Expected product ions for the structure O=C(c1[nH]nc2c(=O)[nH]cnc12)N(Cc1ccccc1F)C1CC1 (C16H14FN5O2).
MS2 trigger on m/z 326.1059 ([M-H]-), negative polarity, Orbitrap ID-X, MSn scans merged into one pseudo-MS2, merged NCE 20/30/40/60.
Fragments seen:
326.1055 100 C16H13FN5O2-
251.0572 49 C13H7N4O2-
208.0514 27
106.0281 21 C4H2N4-
306.0994 17 C16H12N5O2-
65.9982 16
134.0230 14 C5H2N4O-
253.1095 13
135.0310 13 C5H3N4O-
92.0252 7
161.0100 7 C6HN4O2-
107.0121 6
236.0825 6
65.0144 6
263.0933 6
288.0887 5 C16H10N5O-
132.0562 5
106.0170 4
133.0040 4
